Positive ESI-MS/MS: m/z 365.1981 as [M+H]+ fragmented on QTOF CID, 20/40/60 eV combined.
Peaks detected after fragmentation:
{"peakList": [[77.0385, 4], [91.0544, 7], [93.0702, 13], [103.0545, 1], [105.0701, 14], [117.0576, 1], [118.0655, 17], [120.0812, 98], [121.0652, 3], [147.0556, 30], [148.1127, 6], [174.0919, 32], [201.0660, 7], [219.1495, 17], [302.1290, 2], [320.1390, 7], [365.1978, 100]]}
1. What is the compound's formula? C21H24N4O2
2. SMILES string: CN(C)Cc1ccccc1CNC(=O)CCn1cnc2ccccc2c1=O
